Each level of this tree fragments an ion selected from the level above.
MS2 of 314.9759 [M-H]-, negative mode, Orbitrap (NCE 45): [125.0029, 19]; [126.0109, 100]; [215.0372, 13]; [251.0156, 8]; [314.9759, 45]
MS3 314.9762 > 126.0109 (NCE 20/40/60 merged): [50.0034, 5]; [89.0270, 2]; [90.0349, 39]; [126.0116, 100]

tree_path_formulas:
C12H9Cl2N2O2S- -(C6H4ClNO2S)-> C6H5ClN-
Predicted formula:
C12H10Cl2N2O2S
Candidate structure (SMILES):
Nc1cc(S(=O)(=O)Nc2ccccc2Cl)ccc1Cl
